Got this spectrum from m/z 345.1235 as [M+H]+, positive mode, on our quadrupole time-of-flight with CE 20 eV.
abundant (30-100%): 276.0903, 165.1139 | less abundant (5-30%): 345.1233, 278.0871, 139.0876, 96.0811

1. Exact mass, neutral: 344.1152
2. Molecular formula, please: C16H17ClN6O
3. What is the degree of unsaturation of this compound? 11
4. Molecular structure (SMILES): Clc1ccccc1-c1nnc(CN2CCCC2Cn2cncn2)o1
